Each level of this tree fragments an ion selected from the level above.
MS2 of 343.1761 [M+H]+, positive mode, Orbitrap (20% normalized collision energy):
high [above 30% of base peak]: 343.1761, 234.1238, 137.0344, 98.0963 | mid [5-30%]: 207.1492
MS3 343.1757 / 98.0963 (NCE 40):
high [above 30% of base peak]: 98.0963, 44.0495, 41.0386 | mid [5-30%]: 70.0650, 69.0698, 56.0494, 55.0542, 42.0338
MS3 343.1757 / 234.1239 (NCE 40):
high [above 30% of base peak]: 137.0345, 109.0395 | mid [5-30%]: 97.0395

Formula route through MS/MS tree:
C18H23N4O3+, minus C12H11N3O3 gives C6H12N+
C18H23N4O3+, minus C6H7NO gives C12H16N3O2+
1. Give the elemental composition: C18H22N4O3
2. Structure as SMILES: Cc1cccc(OCC2CCCN(C(=O)Cn3ncccc3=O)C2)n1
